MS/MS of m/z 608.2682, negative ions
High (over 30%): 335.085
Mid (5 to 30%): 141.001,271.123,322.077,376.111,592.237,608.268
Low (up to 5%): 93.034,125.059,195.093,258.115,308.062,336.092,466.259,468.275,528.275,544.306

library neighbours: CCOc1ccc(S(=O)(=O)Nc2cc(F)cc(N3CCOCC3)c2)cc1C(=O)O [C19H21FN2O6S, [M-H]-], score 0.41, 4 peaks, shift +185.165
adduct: [M-H]-
candidate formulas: C34H43NO7S (-0.9 ppm), C35H39N5O3S (-3.1 ppm), C33H44ClN5S2 (+4.6 ppm); 232 CHNOPSFCl formulas within 5 ppm
formula: C35H39N5O3S
fragments: 592.237 C34H34N5O3S-; 468.275 C29H34N5O-; 335.085 C19H15N2O2S-; 195.093 C13H11N2-; 141.001 C6H5O2S-
groups: sulfonamide; benzene ring; pyridine
smiles: CCn1c(CCCc2ccc(-c3ccc(NS(=O)(=O)c4ccccc4)cn3)cc2)nn(Cc2ccc(C(C)(C)C)cc2)c1=O
instrument: Orbitrap ID-X
collision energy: NCE 60%
